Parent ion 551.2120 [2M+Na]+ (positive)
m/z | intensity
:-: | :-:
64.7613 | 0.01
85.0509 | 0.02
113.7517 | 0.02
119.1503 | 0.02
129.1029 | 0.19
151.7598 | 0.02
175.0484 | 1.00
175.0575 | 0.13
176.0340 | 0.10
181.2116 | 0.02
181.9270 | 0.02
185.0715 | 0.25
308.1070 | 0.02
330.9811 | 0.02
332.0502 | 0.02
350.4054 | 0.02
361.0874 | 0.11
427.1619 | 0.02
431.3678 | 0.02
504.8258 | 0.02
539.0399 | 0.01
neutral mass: 264.1110
formula: C13H16N2O4
fragments: 185.0715 C11H9N2O+, 176.0340 C9H6NO3+, 175.0484 C7H8N2NaO2+
smiles: O=C(NC(C)(C(=O)O)C1CC1)c1cccnc1OC
instrument: Bruker timsTOF Pro 2
collision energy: 60 eV
ccs: 284.0
